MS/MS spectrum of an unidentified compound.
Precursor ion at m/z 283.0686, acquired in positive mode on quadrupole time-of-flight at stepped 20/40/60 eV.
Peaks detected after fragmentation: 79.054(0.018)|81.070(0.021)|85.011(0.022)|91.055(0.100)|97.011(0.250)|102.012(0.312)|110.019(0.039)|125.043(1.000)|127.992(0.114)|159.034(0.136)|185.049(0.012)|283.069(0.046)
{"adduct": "[M+H]+", "neutral_mass": "282.0609", "precursor_ion": "C11H15N4OS2+", "formula": "C11H14N4OS2", "groups": "urea, thiophene", "smiles": "c1(C(C)N(C)C(=O)Nc2nncs2)ccc(C)s1"}
